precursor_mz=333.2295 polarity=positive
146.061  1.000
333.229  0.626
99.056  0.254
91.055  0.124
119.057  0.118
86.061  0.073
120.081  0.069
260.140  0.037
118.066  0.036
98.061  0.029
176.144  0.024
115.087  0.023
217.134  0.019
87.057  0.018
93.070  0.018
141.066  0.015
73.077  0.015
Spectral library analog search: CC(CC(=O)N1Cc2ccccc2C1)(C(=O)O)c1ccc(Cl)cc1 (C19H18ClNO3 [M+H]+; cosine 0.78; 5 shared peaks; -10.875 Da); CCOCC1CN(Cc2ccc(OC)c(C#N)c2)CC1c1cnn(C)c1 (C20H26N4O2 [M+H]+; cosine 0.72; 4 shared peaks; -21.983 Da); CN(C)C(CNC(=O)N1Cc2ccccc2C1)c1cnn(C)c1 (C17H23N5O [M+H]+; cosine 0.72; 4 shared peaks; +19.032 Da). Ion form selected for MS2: [M+H]+. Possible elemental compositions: C11H28N10S (+0.9 ppm), C17H33ClN2O2 (-2.5 ppm), C18H28N4O2 (+3.0 ppm), C13H29ClN8 (+5.6 ppm), C13H28F4N4O (+6.9 ppm); 14 CHNOPSFCl formulas within 10 ppm. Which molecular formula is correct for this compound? C18H28N4O2. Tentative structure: CCN(CC)Cc1ccc(CNC(=O)N2CCNC(=O)CC2)cc1. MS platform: Bruker timsTOF Pro 2. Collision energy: stepped 20/40/60 eV. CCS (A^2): 173.0.
